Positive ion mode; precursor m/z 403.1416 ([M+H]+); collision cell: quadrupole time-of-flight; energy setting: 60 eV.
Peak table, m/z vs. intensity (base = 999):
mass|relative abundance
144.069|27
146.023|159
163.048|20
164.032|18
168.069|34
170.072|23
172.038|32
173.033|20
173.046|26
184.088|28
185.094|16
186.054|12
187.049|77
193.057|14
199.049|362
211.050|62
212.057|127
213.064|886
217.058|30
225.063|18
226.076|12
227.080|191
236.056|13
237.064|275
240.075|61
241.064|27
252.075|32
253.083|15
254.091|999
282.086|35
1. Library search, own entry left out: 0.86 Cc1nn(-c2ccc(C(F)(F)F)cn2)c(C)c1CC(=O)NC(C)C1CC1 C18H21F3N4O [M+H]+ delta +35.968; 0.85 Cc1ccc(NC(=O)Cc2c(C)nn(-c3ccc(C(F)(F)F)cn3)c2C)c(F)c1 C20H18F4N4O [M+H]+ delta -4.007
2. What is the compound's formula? C17H21F3N4O2S
3. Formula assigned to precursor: C17H22F3N4O2S+
4. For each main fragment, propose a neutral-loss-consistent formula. 282.086 C13H11F3N3O+; 254.091 C12H11F3N3+; 252.075 C12H9F3N3+; 240.075 C11H9F3N3+; 237.064 C12H8F3N2+
5. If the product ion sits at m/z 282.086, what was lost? C4H11NOS
6. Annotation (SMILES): Cc1nn(-c2ccc(C(F)(F)F)cn2)c(C)c1CC(=O)NCC(C)S(C)=O
